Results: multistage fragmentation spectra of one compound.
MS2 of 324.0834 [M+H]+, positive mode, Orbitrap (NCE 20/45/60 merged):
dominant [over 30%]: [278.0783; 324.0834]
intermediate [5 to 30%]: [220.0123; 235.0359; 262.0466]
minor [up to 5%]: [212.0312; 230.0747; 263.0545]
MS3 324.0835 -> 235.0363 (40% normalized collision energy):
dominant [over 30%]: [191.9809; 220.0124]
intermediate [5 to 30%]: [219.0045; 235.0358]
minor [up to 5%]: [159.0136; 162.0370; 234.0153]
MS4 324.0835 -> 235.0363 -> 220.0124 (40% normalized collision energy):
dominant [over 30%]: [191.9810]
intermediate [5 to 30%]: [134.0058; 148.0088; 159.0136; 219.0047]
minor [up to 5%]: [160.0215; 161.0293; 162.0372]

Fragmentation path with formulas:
C14H18N3O2S2+ -(C3H7NO2)-> C11H11N2S2+ -(CH3)-> C10H8N2S2+
formula: C14H17N3O2S2
smiles: c12nc(SC)nc(N(C)CC(=O)O)c1c1c(s2)CCCC1
